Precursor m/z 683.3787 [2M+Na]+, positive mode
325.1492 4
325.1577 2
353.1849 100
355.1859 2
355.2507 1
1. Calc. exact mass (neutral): 330.1943
2. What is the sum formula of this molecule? C19H26N2O3
3. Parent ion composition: C38H52N4NaO6+
4. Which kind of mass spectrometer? Bruker timsTOF Pro 2
5. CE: 60 eV
6. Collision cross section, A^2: 269.9
